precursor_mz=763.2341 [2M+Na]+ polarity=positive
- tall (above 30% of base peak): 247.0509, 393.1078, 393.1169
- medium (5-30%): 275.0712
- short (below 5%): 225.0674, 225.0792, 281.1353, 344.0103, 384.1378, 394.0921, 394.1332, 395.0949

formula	C17H18N6O2S
smiles	c1ccccc1-n1nnnc1CN1c2ccc(S(N)(=O)=O)cc2CC1C
instrument	Bruker timsTOF Pro 2
collision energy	20/40/60 eV combined
ccs	259.3
